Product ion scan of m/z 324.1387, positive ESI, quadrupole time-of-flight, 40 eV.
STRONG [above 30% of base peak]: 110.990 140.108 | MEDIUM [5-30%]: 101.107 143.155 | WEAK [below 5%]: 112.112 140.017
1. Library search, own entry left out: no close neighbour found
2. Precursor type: [M+H]+
3. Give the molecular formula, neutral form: C15H21N3O3S
4. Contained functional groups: amide; lactam; thiophene
5. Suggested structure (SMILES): O=C(CNC(=O)c1ccsc1)NCCN1CCCCCC1=O
